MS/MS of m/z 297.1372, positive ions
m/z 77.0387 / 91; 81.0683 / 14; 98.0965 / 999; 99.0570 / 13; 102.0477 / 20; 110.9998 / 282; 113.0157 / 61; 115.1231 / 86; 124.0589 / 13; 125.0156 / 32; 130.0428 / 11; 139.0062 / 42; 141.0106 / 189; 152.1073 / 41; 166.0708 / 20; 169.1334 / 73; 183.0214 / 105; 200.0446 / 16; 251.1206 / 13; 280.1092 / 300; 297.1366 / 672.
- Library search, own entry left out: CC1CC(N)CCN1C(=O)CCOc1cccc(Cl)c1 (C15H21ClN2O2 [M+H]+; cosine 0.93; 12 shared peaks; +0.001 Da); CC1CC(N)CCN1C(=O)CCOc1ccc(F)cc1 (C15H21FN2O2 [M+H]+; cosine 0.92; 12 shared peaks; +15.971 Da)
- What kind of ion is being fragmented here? [M+H]+
- Monoisotopic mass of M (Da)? 296.1292
- Write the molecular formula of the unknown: C15H21ClN2O2
- Main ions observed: 280.1092 C15H19ClNO2+; 183.0214 C9H8ClO2+; 141.0106 C7H6ClO+; 110.9998 C6H4Cl+; 98.0965 C6H12N+
- Structurally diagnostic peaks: 125.0156 = chlorobenzyl; 77.0387 = phenyl
- Structure, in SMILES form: N1(C(=O)CCOc2ccc(Cl)cc2)CCC(N)CC1C
- Instrument: Bruker timsTOF Pro 2
- Collision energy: stepped 20/40/60 eV
- Collision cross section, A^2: 172.3
